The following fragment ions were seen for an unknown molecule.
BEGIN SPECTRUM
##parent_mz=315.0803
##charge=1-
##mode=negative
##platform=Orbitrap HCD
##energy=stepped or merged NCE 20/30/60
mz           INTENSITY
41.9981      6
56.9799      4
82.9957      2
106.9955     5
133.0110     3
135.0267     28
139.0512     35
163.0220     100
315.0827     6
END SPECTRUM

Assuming [M-H]-, subtracting the adduct gives 315.0803 + 1.0073 = 316.0876 Da for the neutral.
Exam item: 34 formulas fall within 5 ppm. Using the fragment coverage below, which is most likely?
C11H17ClN6OS +0.8 ppm, 100%
C10H17N6O2PS +1.4 ppm, 100%
C16H16N2O3S -1.9 ppm, 100%
C9H13FN8O2S +3.0 ppm, 100%
Candidate C16H16N2O3S preferred (-1.9 ppm, RDBE 10); candidates such as C11H17ClN6OS achieve the same coverage only with more heteroatom kinds.
Proposed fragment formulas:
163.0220 C9H7OS-, loss of C7H8N2O2
139.0512 C6H7N2O2-, loss of C10H8OS
135.0267 C8H7S-, loss of C8H8N2O3
133.0110 C8H5S-, loss of C8H10N2O3
106.9955 C6H3S-, loss of C10H12N2O3
41.9981 CNO-, loss of C15H15NO2S; cyanate
Suggested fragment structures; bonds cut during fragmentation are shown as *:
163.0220 *C(c1ccco1)c1cccs1
139.0512 *NC(=O)c1c(C)noc1C
106.9955 *CC(*)c1cccs1
ID: Cc1noc(C)c1C(=O)NCC(c1ccco1)c1cccs1  FORMULA: C16H16N2O3S
